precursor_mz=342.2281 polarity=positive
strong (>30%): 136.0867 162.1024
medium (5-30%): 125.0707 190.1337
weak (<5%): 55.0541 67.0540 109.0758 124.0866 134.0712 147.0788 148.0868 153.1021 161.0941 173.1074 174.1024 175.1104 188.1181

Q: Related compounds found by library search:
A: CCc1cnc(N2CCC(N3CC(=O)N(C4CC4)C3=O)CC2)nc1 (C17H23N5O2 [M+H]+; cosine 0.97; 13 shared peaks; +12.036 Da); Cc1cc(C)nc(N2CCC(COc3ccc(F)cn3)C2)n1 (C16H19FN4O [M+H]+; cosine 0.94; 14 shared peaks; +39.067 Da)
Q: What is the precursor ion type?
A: [M+H]+
Q: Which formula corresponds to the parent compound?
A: C19H27N5O
Q: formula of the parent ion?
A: C19H28N5O+
Q: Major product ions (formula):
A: 190.1337 C11H16N3+, 188.1181 C11H14N3+, 175.1104 C10H13N3+, 162.1024 C9H12N3+, 153.1021 C8H13N2O+, 136.0867 C7H10N3+, 124.0866 C6H10N3+, 67.0540 C5H7+
Q: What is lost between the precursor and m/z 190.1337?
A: C8H12N2O
Q: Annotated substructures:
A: pyrrolidine; pyrimidine
Q: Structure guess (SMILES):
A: CCc1cnc(N2CCC(COc3ccc(C(C)(C)C)nn3)C2)nc1
Q: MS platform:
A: Orbitrap ID-X
Q: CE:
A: NCE 60%
